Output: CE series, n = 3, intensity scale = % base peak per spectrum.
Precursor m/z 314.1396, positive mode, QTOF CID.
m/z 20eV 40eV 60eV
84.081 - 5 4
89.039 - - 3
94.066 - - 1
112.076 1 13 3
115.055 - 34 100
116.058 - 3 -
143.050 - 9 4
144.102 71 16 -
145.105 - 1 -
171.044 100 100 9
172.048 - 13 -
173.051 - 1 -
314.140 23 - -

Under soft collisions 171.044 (C11H7O2+) leads; under hard collisions 115.055 (C9H7+) leads.
adduct: [M+H]+
fragments: 171.044 C11H7O2+, 144.102 C7H14NO2+, 115.055 C9H7+, 112.076 C6H10NO+
formula: C18H19NO4
name: methyl 1-(3-hydroxynaphthalene-2-carbonyl)piperidine-4-carboxylate
smiles: COC(=O)C1CCN(C(=O)c2cc3ccccc3cc2O)CC1
